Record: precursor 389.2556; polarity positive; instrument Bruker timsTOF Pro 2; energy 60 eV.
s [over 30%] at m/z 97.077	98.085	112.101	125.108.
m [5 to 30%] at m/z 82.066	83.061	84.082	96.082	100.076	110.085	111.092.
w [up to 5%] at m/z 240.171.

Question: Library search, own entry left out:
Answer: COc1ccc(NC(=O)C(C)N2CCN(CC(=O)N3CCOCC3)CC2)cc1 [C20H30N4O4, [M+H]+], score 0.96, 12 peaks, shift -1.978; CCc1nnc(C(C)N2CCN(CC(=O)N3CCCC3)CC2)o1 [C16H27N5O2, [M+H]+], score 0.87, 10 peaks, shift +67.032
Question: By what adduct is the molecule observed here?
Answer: [M+H]+
Question: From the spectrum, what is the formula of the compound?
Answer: C21H32N4O3
Question: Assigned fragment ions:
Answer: 125.108 C7H13N2+; 112.101 C6H12N2+; 100.076 C5H10NO+; 98.085 C5H10N2+; 97.077 C5H9N2+; 84.082 C5H10N+; 83.061 C4H7N2+; 82.066 C5H8N+
Question: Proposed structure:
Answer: Cc1ccc(C)c(NC(=O)C(C)N2CCN(CC(=O)N3CCOCC3)CC2)c1
